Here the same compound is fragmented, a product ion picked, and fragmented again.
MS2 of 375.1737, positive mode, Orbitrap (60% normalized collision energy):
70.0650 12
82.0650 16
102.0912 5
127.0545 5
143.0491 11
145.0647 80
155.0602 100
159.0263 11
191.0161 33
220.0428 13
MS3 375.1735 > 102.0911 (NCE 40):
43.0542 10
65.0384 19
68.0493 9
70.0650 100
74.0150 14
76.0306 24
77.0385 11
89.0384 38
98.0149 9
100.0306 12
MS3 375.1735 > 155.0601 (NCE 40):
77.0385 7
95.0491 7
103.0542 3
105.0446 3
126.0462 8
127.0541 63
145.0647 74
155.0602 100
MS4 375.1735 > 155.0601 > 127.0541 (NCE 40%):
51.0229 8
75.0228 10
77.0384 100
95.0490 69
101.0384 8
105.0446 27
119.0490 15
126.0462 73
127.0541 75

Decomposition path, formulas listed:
C20H27N2O3S+ -(C15H15NO2S)-> C5H12NO+
Adduct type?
[M+H]+
What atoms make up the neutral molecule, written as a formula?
C20H26N2O3S
Proposed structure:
COC1CCN(C2CCN(S(=O)(=O)c3cccc4ccccc34)CC2)C1
